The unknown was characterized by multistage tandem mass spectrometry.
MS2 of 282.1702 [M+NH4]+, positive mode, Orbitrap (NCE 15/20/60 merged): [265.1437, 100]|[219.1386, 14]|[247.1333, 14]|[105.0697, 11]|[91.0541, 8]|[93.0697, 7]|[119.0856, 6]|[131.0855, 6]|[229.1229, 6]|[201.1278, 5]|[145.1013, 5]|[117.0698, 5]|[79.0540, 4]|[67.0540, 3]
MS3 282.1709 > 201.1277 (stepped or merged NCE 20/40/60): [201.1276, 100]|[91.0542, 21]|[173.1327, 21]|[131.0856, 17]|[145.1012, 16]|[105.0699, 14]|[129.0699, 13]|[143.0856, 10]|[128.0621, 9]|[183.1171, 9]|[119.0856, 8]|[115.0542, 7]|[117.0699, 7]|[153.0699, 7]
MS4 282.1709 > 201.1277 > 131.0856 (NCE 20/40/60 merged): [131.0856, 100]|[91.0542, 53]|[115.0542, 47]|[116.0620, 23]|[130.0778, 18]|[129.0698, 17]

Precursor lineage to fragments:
C15H24NO4+ -(CH7NO3)-> C14H17O+ -(C4H6O)-> C10H11+
Which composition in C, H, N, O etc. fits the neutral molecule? C15H20O4. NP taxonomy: Terpenoids / Sesquiterpenoids / Secogermacrane sesquiterpenoids. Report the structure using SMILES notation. C1(C)CC(CC(C)=CCC2COC(=O)C2=C)OC1=O. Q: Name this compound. (4R)-3-methylidene-4-[(E)-3-methyl-4-(4-methyl-5-oxooxolan-2-yl)but-2-enyl]oxolan-2-one.
